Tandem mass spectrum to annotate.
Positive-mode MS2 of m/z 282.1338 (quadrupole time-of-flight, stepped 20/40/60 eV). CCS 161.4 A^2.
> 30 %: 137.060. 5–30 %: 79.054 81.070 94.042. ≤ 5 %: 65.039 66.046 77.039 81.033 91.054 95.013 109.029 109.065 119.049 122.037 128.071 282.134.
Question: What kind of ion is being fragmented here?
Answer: [M+H]+
Question: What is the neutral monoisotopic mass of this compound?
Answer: 281.1263
Question: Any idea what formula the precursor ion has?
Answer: C14H20NO5+
Question: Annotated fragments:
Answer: 137.060 C8H9O2+; 109.065 C7H9O+; 94.042 C6H6O+; 81.070 C6H9+; 79.054 C6H7+
Question: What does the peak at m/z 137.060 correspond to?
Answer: C8H9O2+
Question: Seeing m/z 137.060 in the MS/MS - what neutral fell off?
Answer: C6H11NO3
Question: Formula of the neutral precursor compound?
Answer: C14H19NO5
Question: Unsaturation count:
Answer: 6
Question: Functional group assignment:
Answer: carboxylic acid, amide, morpholine, furan
Question: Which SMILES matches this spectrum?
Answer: CC(C)c1occc1C(=O)N1CCOC(CC(=O)O)C1
